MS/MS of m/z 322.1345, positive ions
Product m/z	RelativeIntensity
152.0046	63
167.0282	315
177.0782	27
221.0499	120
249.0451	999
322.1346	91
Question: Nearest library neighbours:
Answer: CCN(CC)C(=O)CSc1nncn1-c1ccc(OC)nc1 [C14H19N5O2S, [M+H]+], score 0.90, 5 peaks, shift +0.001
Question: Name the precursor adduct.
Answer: [M+H]+
Question: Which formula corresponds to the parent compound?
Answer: C14H19N5O2S
Question: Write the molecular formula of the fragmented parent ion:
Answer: C14H20N5O2S+
Question: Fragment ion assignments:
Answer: 249.0451 C10H9N4O2S+, 221.0499 C9H9N4OS+
Question: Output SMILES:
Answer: N(C)(C(=O)CSc1nncn1-c1ccc(OC)nc1)C(C)C
Question: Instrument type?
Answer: Bruker timsTOF Pro 2
Question: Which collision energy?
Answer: stepped 20/40/60 eV
Question: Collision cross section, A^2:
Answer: 177.8
